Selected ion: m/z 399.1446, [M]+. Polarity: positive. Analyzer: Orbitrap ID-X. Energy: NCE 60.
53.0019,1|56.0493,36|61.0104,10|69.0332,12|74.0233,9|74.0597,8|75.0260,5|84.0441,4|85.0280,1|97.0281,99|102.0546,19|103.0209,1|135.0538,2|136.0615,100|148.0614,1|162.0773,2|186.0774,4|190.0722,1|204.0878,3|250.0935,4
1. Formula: C15H23N6O5S+
2. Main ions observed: 136.0615 C5H6N5+; 97.0281 C5H5O2+; 56.0493 C3H6N+
3. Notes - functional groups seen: carboxylic acid, alcohol, primary amine, imidazole, pyrimidine
4. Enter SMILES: C[S+](CCC(N)C(=O)O)CC1OC(n2cnc3c(N)ncnc32)C(O)C1O
5. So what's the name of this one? S-adenosyl-L-methionine
6. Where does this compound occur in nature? Homo sapiens, Arabidopsis thaliana
